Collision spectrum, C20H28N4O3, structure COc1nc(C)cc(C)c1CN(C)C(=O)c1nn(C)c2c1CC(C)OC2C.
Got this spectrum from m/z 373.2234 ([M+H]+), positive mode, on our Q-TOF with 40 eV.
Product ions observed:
- abundant [above 30% of base peak]: 120.0810; 150.0917
- less abundant [5-30%]: 122.0966; 135.0681; 193.0974
- low abundance [below 5%]: 93.0698; 107.0728; 118.0653; 149.0713; 238.1555
